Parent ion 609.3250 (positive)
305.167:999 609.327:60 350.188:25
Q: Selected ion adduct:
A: [2M+H]+
Q: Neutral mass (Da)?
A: 304.1587
Q: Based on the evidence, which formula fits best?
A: C17H21FN2O2
Q: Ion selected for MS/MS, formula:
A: C34H43F2N4O4+
Q: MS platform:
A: Bruker timsTOF Pro 2
Q: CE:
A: 20 eV
Q: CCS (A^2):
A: 241.7
